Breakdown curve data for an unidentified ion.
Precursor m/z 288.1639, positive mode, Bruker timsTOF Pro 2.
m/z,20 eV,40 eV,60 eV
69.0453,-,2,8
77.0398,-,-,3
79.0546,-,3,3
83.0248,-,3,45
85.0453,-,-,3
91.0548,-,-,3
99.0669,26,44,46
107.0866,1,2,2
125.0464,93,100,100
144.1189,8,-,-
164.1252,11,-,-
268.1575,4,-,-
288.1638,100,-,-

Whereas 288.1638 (C12H20F2N5O+) is the most intense fragment under gentle conditions, 125.0464 (C4H5N4O+) prevails under harsh ones.
ADDUCT	[M+H]+
FRAGMENTS	164.1252 C8H16F2N+; 125.0464 C4H5N4O+; 99.0669 C3H7N4+; 83.0248 C3H3N2O+
FORMULA	C12H19F2N5O
SMILES	Cn1nncc1NC(=O)NCCC1CCC(F)(F)CC1
